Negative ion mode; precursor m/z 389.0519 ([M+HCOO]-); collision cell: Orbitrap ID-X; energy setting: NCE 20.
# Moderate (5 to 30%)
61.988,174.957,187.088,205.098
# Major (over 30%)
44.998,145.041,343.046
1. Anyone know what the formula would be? C17H17BrN2O
2. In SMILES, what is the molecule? CCCN1C(=O)c2ccccc2NC1c1ccc(Br)cc1
